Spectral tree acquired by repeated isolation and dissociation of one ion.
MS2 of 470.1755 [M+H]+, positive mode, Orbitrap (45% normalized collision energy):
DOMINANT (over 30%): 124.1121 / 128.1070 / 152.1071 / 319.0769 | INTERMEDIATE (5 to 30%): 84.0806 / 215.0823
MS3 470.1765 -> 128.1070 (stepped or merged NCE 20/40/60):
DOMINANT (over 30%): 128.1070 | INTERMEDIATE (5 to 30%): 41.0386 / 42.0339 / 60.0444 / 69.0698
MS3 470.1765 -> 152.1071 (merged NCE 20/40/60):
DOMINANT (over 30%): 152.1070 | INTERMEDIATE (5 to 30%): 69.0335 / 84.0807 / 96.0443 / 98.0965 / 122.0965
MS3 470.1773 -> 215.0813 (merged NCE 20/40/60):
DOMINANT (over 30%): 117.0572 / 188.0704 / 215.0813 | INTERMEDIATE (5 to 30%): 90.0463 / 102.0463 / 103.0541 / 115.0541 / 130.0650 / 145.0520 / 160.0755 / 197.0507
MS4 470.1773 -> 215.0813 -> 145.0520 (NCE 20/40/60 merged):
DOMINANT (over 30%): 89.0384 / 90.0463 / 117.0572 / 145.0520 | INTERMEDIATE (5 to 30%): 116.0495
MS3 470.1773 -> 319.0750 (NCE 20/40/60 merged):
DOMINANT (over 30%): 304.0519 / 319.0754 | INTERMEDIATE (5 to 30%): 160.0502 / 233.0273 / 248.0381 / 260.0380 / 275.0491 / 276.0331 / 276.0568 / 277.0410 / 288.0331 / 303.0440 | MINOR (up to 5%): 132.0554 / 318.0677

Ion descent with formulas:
C24H26ClFN5O2+ -(C15H12ClFN4O)-> C9H14NO+
1. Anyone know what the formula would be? C24H25ClFN5O2
2. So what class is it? Diazanaphthalenes / Benzodiazines
3. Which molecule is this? Dacomitinib
4. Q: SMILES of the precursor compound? COc1cc2ncnc(Nc3ccc(F)c(Cl)c3)c2cc1NC(=O)C=CCN1CCCCC1
